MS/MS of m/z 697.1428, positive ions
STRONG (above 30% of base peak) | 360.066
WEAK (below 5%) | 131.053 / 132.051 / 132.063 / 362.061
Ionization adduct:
[2M+Na]+
Candidate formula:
C19H15NO3S
Which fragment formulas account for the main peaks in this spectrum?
360.066 C19H15NNaO3S+
Canonical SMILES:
O=S(=O)(NCc1cc2ccccc2o1)c1ccc2ccccc2c1
Instrument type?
Bruker timsTOF Pro 2
CE:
stepped 20/40/60 eV
CCS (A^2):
258.0
